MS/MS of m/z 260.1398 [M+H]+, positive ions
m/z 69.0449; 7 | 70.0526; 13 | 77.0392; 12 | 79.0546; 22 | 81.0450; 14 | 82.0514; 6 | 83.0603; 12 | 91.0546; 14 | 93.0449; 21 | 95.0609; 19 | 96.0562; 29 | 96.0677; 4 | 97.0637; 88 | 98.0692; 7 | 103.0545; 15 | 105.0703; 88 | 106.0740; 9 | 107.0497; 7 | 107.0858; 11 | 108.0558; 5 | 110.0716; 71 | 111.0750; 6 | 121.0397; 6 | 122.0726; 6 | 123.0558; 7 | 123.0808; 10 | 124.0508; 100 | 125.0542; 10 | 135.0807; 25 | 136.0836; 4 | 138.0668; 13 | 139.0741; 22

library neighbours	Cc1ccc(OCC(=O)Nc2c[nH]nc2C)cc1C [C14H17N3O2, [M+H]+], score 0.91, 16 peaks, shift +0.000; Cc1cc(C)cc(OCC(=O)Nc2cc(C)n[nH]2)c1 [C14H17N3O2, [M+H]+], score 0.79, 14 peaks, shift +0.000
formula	C14H17N3O2
precursor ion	C14H18N3O2+
fragments	124.0508 C5H6N3O+; 110.0716 C5H8N3+; 105.0703 C8H9+
diagnostic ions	77.0392 = phenyl
smiles	Cc1cc(C)cc(OCC(=O)Nc2c[nH]nc2C)c1
name	2-(3,5-dimethylphenoxy)-N-(3-methyl-1H-pyrazol-4-yl)acetamide
instrument	Bruker timsTOF Pro 2
collision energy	40 eV
ccs	172.3
